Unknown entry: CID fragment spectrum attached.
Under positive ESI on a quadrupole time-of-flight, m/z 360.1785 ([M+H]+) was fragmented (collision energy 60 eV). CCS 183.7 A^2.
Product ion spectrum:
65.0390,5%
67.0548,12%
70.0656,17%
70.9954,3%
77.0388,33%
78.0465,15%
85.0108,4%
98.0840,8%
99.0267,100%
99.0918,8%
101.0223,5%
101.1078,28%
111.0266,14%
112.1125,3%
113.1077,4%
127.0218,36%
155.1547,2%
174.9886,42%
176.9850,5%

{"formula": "C16H29N3O2S2", "smiles": "CCc1ccc(S(=O)(=O)NCC(C(C)C)N2CCN(C)CC2)s1"}
